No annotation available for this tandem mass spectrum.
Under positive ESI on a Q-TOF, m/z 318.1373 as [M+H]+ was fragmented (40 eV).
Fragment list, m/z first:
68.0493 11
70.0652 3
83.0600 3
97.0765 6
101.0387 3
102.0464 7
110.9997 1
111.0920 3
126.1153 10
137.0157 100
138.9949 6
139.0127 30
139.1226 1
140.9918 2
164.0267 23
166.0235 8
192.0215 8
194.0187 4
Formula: C17H20ClN3O
Smiles: Clc1cccc(-c2nc(CN(C3CC3)C3CCNC3)co2)c1
